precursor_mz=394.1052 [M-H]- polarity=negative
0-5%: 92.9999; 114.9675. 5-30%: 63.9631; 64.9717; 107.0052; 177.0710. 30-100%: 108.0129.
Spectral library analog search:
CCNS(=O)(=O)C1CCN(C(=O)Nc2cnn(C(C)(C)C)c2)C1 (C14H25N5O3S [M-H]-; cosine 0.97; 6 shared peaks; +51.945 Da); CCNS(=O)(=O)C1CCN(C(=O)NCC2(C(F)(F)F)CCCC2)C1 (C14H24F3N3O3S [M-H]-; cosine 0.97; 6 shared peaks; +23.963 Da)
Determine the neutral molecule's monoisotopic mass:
395.1127
What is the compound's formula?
C15H20F3N3O4S
Detected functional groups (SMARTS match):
sulfonamide, urea, benzene ring, pyrrolidine, trifluoromethyl
Predicted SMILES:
CCNS(=O)(=O)C1CCN(C(=O)NCc2ccc(OC(F)(F)F)cc2)C1
Structure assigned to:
3-(ethylsulfamoyl)-N-{[4-(trifluoromethoxy)phenyl]methyl}pyrrolidine-1-carboxamide
MS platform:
Bruker timsTOF Pro 2
Collision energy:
60 eV
CCS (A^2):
185.6
